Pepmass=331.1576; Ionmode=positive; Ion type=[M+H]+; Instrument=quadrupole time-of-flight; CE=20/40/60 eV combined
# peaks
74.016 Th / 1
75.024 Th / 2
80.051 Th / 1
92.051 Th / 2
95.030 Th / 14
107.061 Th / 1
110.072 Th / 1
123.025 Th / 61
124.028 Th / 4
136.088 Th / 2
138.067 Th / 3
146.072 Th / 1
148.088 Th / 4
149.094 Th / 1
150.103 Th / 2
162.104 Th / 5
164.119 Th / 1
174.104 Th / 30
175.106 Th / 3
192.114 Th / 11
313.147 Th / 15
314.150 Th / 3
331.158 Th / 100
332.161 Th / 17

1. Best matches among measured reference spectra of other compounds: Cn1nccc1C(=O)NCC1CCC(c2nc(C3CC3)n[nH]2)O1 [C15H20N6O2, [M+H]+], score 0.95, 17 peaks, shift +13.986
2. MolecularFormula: C17H19FN4O2
3. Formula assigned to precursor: C17H20FN4O2+
4. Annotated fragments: 313.147 C17H18FN4O+, 123.025 C7H4FO+, 95.030 C6H4F+
5. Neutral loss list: H2O (water) to 313.147
6. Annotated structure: O=C(NCC1CCC(c2nc(C3CC3)n[nH]2)O1)c1ccccc1F
